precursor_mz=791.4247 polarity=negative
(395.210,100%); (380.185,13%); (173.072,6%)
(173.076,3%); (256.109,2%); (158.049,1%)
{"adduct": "[2M-H]-", "formula": "C22H28N4O3", "fragments": "395.210 C22H27N4O3-, 173.072 C10H9N2O-", "smiles": "C1C(NC(=O)c2cc(-c3ccc(OC)cc3)n[nH]2)CCN1C(=O)C1CCCCC1", "instrument": "Bruker timsTOF Pro 2", "collision_energy": "60 eV", "ccs": "293.8"}
